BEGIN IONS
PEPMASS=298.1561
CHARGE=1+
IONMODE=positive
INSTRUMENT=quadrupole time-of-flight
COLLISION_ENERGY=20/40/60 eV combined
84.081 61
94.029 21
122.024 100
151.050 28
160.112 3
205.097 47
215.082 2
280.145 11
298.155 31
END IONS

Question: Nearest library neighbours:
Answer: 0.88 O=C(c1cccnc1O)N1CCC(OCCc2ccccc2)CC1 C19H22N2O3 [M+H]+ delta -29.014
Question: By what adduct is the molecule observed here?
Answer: [M+H]+
Question: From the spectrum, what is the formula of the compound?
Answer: C17H19N3O2
Question: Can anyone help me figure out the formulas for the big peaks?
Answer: 205.097 C11H13N2O2+, 122.024 C6H4NO2+, 84.081 C5H10N+
Question: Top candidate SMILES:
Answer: n1cccc(C(=O)N2CCCC(Nc3ccccc3)C2)c1O
